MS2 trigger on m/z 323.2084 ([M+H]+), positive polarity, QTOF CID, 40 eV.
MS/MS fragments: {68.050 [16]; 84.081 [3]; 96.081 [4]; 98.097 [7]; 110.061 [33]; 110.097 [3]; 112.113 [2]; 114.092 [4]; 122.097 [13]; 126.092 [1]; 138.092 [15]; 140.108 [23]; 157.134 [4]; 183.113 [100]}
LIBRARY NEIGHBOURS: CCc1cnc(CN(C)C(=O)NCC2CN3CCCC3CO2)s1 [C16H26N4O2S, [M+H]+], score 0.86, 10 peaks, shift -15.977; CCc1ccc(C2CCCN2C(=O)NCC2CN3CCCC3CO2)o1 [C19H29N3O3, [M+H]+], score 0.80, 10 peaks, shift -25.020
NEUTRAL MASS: 322.2005
FORMULA: C16H26N4O3
PRECURSOR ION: C16H27N4O3+
FRAGMENTS: 183.113 C9H15N2O2+, 140.108 C8H14NO+, 138.092 C8H12NO+, 110.061 C6H8NO+, 68.050 C4H6N+
SMILES: C1CCN2CC(CNC(=O)N(C)Cc3c(C)noc3C)OCC12
NAME: 3-[(3,5-dimethyl-1,2-oxazol-4-yl)methyl]-1-({hexahydro-1H-pyrrolo[2,1-c][1,4]oxazin-3-yl}methyl)-3-methylurea
